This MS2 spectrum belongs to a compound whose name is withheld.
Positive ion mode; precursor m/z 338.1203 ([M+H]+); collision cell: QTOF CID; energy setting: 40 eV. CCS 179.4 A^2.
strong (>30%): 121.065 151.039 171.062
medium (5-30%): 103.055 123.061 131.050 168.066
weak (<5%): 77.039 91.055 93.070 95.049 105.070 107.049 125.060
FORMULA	C17H17F2NO4
SMILES	COc1ccc(C(=O)NC(C)c2ccc(OC(F)F)cc2)c(O)c1
